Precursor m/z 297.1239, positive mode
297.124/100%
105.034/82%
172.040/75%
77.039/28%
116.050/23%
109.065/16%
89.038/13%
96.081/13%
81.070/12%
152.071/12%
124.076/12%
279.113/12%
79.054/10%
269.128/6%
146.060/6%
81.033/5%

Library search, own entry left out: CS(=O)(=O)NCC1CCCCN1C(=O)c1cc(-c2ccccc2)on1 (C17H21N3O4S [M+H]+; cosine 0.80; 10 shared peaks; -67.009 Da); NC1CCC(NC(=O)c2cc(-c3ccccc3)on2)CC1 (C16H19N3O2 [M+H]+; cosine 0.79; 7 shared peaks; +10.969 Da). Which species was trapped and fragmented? [M+H-H2O]+. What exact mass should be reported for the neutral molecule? 314.1267. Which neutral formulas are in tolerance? C8H20FN6O4P (+1.3 ppm), C17H18N2O4 (+1.7 ppm), C16H23ClO4 (-4.1 ppm), C15H23FN2S2 (-4.7 ppm); 48 CHNOPSFCl formulas within 10 ppm. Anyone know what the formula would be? C17H18N2O4. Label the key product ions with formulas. 172.040 C10H6NO2+, 105.034 C7H5O+, 77.039 C6H5+. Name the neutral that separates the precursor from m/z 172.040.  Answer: C7H11NO. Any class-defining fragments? 77.039 = phenyl. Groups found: carboxylic acid; amide; benzene ring; piperidine. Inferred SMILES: O=C(O)CC1CCCN(C(=O)c2cc(-c3ccccc3)on2)C1. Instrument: Bruker timsTOF Pro 2. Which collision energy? 20/40/60 eV combined. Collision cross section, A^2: 164.4.
